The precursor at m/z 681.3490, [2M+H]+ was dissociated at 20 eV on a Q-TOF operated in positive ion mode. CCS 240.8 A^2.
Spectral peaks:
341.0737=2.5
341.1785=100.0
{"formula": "C16H22F2N4O2"}
